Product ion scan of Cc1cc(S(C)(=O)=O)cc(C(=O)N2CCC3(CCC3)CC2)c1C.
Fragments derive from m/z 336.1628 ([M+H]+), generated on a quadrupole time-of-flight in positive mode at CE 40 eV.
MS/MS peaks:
- 67.055|53
- 81.070|56
- 109.101|57
- 121.065|109
- 133.065|65
- 152.107|43
- 183.048|139
- 211.043|1000
- 213.040|68
- 257.177|112
- 258.184|62
- 308.132|87
- 336.163|395
CCS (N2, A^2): 186.6
